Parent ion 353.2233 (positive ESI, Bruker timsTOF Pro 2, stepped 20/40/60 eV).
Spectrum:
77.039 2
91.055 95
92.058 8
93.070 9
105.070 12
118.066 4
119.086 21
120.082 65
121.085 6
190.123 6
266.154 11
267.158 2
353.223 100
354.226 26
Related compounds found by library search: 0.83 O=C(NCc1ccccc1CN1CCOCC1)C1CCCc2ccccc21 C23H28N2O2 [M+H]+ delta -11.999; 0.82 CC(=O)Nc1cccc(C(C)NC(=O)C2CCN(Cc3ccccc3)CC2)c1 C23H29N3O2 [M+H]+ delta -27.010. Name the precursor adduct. [M+H]+. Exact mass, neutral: 352.2151. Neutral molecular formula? C22H28N2O2. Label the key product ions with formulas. 266.154 C18H20NO+, 190.123 C12H16NO+, 120.082 C8H10N+, 119.086 C9H11+, 118.066 C8H8N+, 105.070 C8H9+, 93.070 C7H9+, 91.055 C7H7+. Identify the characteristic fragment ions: 91.055 = benzyl/tropylium, 77.039 = phenyl. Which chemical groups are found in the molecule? amide; tertiary amine; benzene ring; morpholine. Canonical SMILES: CCC(C(=O)NCc1ccccc1CN1CCOCC1)c1ccccc1.
